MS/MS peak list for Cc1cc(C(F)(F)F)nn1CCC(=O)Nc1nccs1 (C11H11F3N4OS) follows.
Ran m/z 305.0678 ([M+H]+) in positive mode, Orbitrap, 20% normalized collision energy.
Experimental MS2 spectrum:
- above 30% of base peak: 155.027
- 5-30%: 101.017	205.058
- below 5%: 55.018	305.066
